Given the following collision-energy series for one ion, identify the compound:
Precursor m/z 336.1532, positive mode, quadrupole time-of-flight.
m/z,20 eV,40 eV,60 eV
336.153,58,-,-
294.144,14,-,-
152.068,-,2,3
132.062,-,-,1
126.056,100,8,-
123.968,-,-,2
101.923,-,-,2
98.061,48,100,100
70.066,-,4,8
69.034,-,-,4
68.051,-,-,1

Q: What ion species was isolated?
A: [M+H]+
Q: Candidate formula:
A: C14H20F3N3O3
Q: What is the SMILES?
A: CC(=O)NC1CCC(C(F)(F)F)N(C(=O)CN2CCCC2=O)C1
